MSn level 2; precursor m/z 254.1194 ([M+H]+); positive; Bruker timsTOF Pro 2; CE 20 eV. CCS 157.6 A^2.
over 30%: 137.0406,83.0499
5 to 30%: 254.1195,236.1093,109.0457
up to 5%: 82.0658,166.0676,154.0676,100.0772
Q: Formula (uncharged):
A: C13H16FNO3
Q: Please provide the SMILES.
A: Cc1cc(F)cc(C(=O)NCC2(O)CCOC2)c1
